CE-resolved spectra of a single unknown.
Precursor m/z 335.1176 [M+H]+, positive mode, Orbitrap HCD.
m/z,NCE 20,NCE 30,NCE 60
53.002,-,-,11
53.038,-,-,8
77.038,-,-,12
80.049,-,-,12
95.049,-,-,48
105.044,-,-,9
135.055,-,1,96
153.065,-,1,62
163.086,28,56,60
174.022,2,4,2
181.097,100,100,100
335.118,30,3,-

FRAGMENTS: 163.086 C9H11N2O+; 135.055 C7H7N2O+; 80.049 C5H6N+
FORMULA: C15H18N4O3S
SMILES: c1c(NC(=O)c2cc(C3CC3)n(CC)n2)ccnc1S(C)(=O)=O
NAME: 5-cyclopropyl-1-ethyl-N-(2-methanesulfonylpyridin-4-yl)-1H-pyrazole-3-carboxamide
